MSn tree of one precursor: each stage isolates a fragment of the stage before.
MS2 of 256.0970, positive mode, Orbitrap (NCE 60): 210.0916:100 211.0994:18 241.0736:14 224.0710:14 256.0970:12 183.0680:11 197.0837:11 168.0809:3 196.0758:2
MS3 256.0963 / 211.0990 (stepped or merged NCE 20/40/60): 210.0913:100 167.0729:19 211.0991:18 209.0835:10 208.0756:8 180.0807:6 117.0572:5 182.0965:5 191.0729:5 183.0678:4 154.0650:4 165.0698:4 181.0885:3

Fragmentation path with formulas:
C15H14NO3+, minus CHO2 gives C14H13NO+
Precursor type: [M+H]+. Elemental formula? C15H13NO3. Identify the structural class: Benzopyrans / 1-benzopyrans. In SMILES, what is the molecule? CC(C(=O)O)c1ccc2c(c1)Cc1cccnc1O2. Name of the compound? pranoprofen.
